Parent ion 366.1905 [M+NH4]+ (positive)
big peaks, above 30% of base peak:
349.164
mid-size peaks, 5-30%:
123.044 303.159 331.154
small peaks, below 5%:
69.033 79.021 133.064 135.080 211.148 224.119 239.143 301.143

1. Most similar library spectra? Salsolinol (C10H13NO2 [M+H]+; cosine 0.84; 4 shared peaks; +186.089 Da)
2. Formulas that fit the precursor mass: C12H27ClF2N4OS (+1.3 ppm), C19H24O6 (-1.8 ppm), C14H24F4O5 (+2.0 ppm), C20H25FO2S (+2.1 ppm), C17H24ClF3N2 (-3.8 ppm); 29 CHNOPSFCl formulas within 5 ppm
3. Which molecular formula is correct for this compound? C19H24O6
4. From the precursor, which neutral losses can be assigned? H3N (ammonia from the adduct) to 349.164
5. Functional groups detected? lactone; ketone; alcohol
6. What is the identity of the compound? Eurycomalactone
7. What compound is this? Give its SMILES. CC1=CC(=O)C(O)C2(C)C1CC(=O)C1(C)C3C(=O)OC(C3C)C(O)C12
8. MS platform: Orbitrap ID-X
9. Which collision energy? NCE 15/20/60 merged
